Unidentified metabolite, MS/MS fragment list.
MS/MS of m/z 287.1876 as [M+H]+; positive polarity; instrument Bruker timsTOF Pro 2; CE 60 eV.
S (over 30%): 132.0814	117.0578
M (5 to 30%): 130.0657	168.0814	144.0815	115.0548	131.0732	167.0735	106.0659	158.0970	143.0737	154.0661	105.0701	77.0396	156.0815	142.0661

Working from [M+H]+: M = 287.1876 - 1.0073 = 286.1803 Da.
Neutral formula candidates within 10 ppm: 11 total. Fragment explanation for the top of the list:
C13H23FN4O2 -0.6 ppm, 28%
C14H27N2O2P -2.4 ppm, 31%
C16H22N4O +3.4 ppm, 100%
C13H26N4OS -8.4 ppm, 8%
C9H19FN10 +8.8 ppm, 86%
Best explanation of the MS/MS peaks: C16H22N4O (+3.4 ppm, RDBE 8).
My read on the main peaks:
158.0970 C11H12N+, loss of C5H11N3O
144.0815 C10H10N+, loss of C6H13N3O
143.0737 C10H9N+, loss of C6H14N3O
132.0814 C9H10N+, loss of C7H13N3O
131.0732 C9H9N+, loss of C7H14N3O
130.0657 C9H8N+, loss of C7H15N3O
117.0578 C8H7N+, loss of C8H16N3O
115.0548 C9H7+, loss of C7H16N4O
106.0659 C7H8N+, loss of C9H15N3O
Substructures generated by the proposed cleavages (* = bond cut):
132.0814 *C1CCN(*)c2ccccc21
131.0732 *C1CCN(*)c2ccccc21
130.0657 *C1CCN(*)c2ccccc21
Solution: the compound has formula C16H22N4O and SMILES CCn1cc(CN2CCC(CCO)c3ccccc32)nn1.
